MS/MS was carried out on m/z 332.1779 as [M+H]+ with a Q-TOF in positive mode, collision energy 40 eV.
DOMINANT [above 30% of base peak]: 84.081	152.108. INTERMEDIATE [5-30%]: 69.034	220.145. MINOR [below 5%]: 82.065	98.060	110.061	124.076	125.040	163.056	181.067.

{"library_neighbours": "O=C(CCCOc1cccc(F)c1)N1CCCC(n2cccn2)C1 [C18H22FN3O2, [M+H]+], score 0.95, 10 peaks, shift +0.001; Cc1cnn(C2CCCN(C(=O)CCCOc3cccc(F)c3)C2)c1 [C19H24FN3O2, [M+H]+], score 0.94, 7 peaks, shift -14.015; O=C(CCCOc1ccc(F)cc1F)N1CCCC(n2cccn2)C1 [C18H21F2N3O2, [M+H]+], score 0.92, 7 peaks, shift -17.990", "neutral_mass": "331.1696", "candidate_formulas": "C18H22FN3O2 (+3.1 ppm), C14H28ClF2NO3 (-5.9 ppm), C13H22F5N3O (+7.0 ppm); 36 CHNOPSFCl formulas within 10 ppm", "formula": "C18H22FN3O2", "fragments": "220.145 C12H18N3O+; 84.081 C5H10N+; 69.034 C4H5O+", "groups": "amide; benzene ring; piperidine; pyrazole; aryl fluoride", "smiles": "O=C(CCCOc1ccc(F)cc1)N1CCCC(n2cccn2)C1", "name": "4-(4-fluorophenoxy)-1-[3-(1H-pyrazol-1-yl)piperidin-1-yl]butan-1-one"}
